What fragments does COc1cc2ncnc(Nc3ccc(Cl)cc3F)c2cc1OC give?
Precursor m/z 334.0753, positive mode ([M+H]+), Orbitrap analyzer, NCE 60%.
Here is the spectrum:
INTENSE (> 30 %): 290.0495, 318.0441
MODERATE (5–30 %): 241.0403, 273.0467, 289.0416, 298.0383
FAINT (≤ 5 %): 242.0480, 270.0433
